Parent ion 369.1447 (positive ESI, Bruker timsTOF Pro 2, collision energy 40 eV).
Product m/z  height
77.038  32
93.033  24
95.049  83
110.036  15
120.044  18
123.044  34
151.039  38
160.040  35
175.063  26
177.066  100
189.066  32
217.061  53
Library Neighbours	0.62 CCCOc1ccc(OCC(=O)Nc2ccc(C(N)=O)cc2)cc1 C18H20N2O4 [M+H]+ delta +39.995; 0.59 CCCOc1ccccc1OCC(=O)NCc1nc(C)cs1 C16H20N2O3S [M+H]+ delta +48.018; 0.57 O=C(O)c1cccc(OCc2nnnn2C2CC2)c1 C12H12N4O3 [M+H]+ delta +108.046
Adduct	[M+H]+
Neutral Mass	368.1372
Candidate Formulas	C20H20N2O5 (+0.5 ppm), C17H24ClF3O3 (+2.2 ppm), C15H21ClN6O3 (+2.9 ppm), C15H26F2N2O2S2 (-8.0 ppm); 105 CHNOPSFCl formulas within 10 ppm
Formula	C20H20N2O5
Diagnostic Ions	77.038 = phenyl
Rdbe	12
Groups	amide; imide; benzene ring
Smiles	CCCOc1ccccc1OCC(=O)Nc1ccc2c(c1)C(=O)N(C)C2=O
